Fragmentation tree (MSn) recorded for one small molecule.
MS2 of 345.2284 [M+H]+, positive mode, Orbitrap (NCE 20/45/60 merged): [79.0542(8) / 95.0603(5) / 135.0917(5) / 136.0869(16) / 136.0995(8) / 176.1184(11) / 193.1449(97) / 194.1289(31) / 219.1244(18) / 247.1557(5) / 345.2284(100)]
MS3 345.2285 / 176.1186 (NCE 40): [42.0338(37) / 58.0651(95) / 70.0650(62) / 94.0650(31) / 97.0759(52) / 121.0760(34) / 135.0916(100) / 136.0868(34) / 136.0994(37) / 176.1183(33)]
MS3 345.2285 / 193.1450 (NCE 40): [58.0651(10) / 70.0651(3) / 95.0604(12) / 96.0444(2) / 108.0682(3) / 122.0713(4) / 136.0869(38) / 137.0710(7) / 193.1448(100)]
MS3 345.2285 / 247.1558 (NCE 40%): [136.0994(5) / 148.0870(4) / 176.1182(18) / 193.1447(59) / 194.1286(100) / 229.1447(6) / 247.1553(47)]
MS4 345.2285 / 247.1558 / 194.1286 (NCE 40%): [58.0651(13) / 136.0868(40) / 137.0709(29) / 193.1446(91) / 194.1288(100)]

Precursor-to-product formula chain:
C19H29N4O2+, minus C9H15NO2 gives C10H14N3+
C19H29N4O2+, minus C9H12O2 gives C10H17N4+
C19H29N4O2+, minus C6H10O gives C13H19N4O+, minus C3H3N gives C10H16N3O+
Empirical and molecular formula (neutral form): C19H28N4O2. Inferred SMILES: C1C(C(=O)Nc2cc(N3CCN(C)CC3)ccn2)C1C1CCOCC1.
